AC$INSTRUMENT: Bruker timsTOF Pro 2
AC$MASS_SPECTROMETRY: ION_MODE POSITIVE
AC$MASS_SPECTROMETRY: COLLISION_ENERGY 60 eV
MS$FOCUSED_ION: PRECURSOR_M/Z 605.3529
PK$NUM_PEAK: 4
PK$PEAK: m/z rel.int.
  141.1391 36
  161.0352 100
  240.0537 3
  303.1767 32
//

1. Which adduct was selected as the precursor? [2M+H]+
2. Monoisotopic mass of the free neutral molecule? 302.1743
3. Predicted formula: C16H22N4O2
4. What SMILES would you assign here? CCC1CN(C)CCCN1C(=O)c1cc(-c2ccoc2)n[nH]1
